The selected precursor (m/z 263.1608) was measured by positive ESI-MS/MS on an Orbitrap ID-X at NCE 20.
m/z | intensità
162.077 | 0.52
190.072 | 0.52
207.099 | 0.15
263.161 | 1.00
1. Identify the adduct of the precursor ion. [M+H]+
2. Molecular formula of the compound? C12H18N6O
3. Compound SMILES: CC(Nc1ncnc2nc[nH]c12)C(=O)NC(C)(C)C
